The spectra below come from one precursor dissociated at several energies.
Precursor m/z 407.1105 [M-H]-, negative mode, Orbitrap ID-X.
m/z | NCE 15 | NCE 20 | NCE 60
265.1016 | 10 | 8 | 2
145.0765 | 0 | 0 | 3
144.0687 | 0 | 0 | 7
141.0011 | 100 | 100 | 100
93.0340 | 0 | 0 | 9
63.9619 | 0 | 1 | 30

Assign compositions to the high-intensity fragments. 141.0011 C6H5O2S-; 63.9619 O2S-. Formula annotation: C19H24N2O4S2. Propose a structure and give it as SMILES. CC(C)CS(=O)(=O)Nc1ccc2c(c1)CCCN2S(=O)(=O)c1ccccc1.
